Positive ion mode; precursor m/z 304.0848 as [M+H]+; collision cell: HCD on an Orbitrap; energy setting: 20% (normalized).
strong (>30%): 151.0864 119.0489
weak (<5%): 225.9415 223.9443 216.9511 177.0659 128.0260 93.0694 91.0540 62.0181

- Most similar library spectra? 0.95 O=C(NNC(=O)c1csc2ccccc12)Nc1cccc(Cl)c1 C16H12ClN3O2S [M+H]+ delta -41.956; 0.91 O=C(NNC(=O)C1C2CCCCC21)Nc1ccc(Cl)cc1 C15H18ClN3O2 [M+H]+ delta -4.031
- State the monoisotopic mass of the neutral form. 303.0775
- Elemental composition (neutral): C15H14ClN3O2
- Formula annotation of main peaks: 177.0659 C9H9N2O2+; 151.0864 C8H11N2O+; 119.0489 C8H7O+
- What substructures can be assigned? amide; urea; benzene ring; aryl chloride
- Enter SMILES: Cc1ccccc1C(=O)NNC(=O)Nc1ccc(Cl)cc1
